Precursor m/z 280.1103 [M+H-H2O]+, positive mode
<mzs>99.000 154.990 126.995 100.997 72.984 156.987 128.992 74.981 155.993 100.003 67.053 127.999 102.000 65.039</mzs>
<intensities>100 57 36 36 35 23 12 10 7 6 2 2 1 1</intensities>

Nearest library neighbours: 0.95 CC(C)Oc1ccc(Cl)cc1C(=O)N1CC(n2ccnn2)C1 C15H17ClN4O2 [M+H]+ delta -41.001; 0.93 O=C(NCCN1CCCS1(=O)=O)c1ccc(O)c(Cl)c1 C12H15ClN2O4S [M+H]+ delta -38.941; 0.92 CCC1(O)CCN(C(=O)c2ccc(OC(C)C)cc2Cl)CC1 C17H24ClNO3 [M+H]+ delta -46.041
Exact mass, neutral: 297.1132
Formula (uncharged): C15H20ClNO3
List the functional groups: amide, alcohol, benzene ring, aryl chloride
Predicted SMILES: c1(OC(C)C)ccc(C(=O)NC2CC(C)(O)C2)c(Cl)c1
Instrument: Bruker timsTOF Pro 2
Energy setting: 60 eV
CCS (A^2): 167.4
